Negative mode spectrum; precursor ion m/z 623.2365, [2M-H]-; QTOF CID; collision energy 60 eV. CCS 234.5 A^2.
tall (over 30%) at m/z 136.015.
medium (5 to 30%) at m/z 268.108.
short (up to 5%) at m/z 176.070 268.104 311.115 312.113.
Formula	C16H16N4O3
Smiles	Cc1ccc(C(=O)NCCn2cc(C#N)c(=O)[nH]c2=O)cc1C
